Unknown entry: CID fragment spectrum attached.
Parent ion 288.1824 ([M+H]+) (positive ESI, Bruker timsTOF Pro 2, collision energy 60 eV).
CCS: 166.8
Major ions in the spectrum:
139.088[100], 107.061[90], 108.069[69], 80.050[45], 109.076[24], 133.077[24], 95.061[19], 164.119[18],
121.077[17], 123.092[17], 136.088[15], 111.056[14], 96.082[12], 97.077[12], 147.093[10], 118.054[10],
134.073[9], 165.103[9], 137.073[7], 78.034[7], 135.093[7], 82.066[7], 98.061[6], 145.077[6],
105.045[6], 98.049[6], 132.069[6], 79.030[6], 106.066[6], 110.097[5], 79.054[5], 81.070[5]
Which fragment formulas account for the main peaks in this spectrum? 139.088 C7H11N2O+, 108.069 C6H8N2+, 107.061 C6H7N2+. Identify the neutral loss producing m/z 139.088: C8H11N3. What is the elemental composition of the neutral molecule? C15H21N5O. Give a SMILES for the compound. Cc1cnc(CN2CCCC(c3nnc(C)o3)C2C)nc1. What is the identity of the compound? 5-methyl-2-{[(2S,3S)-2-methyl-3-(5-methyl-1,3,4-oxadiazol-2-yl)piperidin-1-yl]methyl}pyrimidine.
